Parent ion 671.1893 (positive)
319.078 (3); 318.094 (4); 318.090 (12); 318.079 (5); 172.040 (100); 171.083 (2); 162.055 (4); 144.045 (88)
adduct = [2M+H]+
formula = C18H13N3O4
groups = amide, lactam, benzene ring, pyridine
smiles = O=C1COc2ccc(NC(=O)c3cc4ccccc4c(=O)[nH]3)cc2N1
name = 1-oxo-N-(3-oxo-3,4-dihydro-2H-1,4-benzoxazin-6-yl)-1,2-dihydroisoquinoline-3-carboxamide
instrument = Bruker timsTOF Pro 2
collision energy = 60 eV
ccs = 261.4
